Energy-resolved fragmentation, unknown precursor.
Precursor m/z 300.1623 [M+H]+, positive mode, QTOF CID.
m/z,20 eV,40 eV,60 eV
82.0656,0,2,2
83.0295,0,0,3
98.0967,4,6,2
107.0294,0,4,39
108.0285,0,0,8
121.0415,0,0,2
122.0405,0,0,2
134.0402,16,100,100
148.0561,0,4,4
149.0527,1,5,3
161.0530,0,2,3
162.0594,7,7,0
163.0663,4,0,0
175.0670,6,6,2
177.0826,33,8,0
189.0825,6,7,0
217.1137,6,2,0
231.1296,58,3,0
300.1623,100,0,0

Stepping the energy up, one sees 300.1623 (C16H19FN5+) lose its lead to 134.0402 (C8H5FN+).
formula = C16H18FN5
smiles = C1CCN(Cc2ccc(F)cc2C#N)CC1Cn1ccnn1
